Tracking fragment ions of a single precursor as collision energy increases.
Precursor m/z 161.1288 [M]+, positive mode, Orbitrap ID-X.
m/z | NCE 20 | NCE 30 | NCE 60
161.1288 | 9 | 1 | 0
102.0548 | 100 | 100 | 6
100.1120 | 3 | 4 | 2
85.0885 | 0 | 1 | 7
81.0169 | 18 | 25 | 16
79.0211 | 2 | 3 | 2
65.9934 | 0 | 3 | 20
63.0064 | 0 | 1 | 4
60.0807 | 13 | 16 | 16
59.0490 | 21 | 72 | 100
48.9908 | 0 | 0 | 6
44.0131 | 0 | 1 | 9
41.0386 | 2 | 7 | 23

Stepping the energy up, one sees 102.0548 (C4H8NO2+) lose its lead to 59.0490 (C3H7O+).
Q: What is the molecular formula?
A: C7H17N2O2+
Q: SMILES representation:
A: CC(C[N+](C)(C)C)OC(N)=O
Q: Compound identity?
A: bethanechol
